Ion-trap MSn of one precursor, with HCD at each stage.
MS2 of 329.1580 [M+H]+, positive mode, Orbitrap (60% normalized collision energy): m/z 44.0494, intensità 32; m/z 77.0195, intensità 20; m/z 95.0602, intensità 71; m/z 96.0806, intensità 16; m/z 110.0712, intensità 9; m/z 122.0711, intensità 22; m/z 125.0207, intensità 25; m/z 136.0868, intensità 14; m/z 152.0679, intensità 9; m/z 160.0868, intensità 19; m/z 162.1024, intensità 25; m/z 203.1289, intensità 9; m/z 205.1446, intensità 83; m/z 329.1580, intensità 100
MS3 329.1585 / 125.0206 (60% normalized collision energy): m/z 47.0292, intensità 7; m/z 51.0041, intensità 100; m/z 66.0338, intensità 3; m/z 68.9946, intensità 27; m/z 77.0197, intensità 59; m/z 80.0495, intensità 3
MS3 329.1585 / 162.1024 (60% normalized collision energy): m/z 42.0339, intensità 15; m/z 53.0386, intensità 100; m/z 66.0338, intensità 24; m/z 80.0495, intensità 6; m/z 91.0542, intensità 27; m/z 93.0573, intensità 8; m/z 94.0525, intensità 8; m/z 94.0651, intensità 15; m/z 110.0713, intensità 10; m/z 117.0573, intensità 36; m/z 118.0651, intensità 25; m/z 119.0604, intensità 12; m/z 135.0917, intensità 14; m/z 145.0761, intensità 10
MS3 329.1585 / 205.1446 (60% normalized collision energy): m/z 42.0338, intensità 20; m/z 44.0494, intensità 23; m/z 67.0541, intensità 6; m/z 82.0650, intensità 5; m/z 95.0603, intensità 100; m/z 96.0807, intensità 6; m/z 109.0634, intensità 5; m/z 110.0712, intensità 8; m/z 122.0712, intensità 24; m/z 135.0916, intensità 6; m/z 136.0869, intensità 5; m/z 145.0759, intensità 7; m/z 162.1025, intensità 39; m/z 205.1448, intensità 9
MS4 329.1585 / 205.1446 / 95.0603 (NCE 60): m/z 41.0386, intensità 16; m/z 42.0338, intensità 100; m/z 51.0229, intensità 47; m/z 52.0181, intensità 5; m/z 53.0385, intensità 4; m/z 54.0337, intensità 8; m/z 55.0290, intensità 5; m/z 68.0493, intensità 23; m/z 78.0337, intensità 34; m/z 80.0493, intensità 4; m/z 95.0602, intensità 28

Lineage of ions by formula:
C15H20F3N4O+, minus C11H16N4 gives C4H4F3O+
C15H20F3N4O+, minus C6H8F3NO gives C9H12N3+
C15H20F3N4O+, minus C4H3F3O gives C11H17N4+, minus C6H10N2 gives C5H7N2+
{"formula": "C15H19F3N4O", "smiles": "Cc1cc(N2CC3CN(C(=O)CCC(F)(F)F)CC3C2)ncn1"}
